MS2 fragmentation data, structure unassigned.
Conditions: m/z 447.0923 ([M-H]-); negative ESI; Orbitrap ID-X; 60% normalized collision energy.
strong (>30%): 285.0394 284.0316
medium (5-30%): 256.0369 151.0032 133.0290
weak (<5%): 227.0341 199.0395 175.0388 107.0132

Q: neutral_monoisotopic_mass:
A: 448.1006
Q: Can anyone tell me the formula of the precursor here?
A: C21H19O11-
Q: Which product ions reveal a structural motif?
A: 151.0032 = flavonoid A-ring RDA ion (1,3A-)
Q: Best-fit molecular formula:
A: C21H20O11
Q: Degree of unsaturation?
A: 12
Q: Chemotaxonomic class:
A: Phenylpropanoids and polyketides > Flavonoids > Flavonoid glycosides
Q: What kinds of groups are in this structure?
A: phenol, alcohol, glycoside, benzene ring
Q: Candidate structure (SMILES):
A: O=c1cc(-c2ccc(O)c(O)c2)oc2cc(OC3OC(CO)C(O)C(O)C3O)cc(O)c12
Q: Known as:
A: Cynaroside
